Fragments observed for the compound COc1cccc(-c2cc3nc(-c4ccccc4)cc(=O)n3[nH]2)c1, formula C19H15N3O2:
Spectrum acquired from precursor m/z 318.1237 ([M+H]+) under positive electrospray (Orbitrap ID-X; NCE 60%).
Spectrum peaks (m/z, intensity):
strong (>30%): 103.054 146.060 173.071 207.092 275.106 276.113 [C17H14N3O+]
medium (5-30%): 206.084 261.090
